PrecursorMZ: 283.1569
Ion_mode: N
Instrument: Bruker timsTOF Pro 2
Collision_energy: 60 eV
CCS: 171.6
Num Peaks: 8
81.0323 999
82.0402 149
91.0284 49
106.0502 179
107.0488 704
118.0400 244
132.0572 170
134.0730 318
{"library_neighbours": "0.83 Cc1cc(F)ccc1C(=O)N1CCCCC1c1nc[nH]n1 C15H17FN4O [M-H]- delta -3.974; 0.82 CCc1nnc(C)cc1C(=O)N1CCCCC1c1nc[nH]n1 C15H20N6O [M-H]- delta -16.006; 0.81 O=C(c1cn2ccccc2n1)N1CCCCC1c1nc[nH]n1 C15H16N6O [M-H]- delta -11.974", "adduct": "[M-H]-", "neutral_mass": "284.1637", "formula": "C16H20N4O", "smiles": "Cc1ccc(C(=O)N2CCCCC2c2nc[nH]n2)c(C)c1"}
